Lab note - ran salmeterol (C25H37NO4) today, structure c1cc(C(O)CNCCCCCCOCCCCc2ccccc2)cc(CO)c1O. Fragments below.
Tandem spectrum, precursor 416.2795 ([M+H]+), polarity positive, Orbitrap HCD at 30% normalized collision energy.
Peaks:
91.0542 55
119.0855 86
131.0856 12
133.1013 9
135.0805 22
148.0758 10
230.1543 20
232.1700 100
248.1648 24
380.2588 24
398.2696 8
